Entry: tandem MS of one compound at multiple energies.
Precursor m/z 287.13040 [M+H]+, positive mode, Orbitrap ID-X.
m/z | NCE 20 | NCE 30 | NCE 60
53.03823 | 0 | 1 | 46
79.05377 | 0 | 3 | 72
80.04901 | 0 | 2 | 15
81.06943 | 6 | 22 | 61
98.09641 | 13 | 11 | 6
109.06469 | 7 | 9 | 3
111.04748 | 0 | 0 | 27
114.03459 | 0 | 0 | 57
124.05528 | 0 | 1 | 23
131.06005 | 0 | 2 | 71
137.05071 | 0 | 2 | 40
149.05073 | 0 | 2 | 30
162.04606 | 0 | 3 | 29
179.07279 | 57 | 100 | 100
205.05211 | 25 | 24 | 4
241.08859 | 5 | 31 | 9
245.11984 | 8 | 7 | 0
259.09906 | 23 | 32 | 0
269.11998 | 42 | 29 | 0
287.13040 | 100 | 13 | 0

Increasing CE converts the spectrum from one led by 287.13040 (C15H16FN4O+) to one led by 179.07279 (C8H8FN4+).
Can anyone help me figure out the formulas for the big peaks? 269.11998 C15H14FN4+; 259.09906 C13H12FN4O+; 241.08859 C13H10FN4+; 205.05211 C9H6FN4O+; 179.07279 C8H8FN4+; 162.04606 C8H5FN3+; 98.09641 C6H12N+; 81.06943 C6H9+
Which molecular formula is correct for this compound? C15H15FN4O
Structure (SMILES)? O=C(Nc1ccn(-c2ncccc2F)n1)C1CC12CCC2
